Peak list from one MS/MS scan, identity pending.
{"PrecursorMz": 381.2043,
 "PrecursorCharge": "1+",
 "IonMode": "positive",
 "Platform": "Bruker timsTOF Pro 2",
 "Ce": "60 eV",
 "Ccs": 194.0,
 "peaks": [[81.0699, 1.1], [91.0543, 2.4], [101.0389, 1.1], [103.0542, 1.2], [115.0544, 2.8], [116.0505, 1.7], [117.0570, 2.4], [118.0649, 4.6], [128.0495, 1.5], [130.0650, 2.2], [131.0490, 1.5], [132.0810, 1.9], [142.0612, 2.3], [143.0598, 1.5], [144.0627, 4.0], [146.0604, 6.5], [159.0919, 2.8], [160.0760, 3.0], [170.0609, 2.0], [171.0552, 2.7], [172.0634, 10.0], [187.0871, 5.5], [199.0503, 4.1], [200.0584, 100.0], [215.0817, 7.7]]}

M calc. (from [M+H]+): 381.2043 - 1.0073 = 380.1970 Da
Of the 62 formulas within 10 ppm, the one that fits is C20H24N6O2 (+2.5 ppm, RDBE 12).
Product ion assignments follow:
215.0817 C12H11N2O2+, loss of C8H14N4
199.0503 C11H7N2O2+, loss of C9H18N4
187.0871 C11H11N2O+, loss of C9H14N4O
Which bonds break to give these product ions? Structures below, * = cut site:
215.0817 *C(=O)c1cn(C)nc1-c1ccccc1OC
187.0871 *c1cn(C)nc1-c1ccccc1OC
This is 1-[3-(2-methoxyphenyl)-1-methyl-1H-pyrazole-4-carbonyl]-4-[(1H-1,2,4-triazol-1-yl)methyl]piperidine (C20H24N6O2): COc1ccccc1-c1nn(C)cc1C(=O)N1CCC(Cn2cncn2)CC1
